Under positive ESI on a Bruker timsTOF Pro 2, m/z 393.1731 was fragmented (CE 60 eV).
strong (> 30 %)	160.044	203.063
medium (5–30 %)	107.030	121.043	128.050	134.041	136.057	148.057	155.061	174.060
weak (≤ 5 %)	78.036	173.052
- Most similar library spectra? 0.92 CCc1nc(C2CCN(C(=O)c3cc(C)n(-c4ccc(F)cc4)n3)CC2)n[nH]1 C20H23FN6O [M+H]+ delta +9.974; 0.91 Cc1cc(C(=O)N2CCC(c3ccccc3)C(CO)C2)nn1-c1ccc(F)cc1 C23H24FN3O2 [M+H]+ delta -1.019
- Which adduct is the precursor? [M+H]+
- Top-ranked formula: C22H21FN4O2
- Peak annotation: 203.063 C11H8FN2O+; 174.060 C10H7FN2+; 160.044 C9H5FN2+
- Compound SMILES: Cc1cc(=O)c(C(=O)N(c2ccccn2)C2CCCC2)nn1-c1ccccc1F
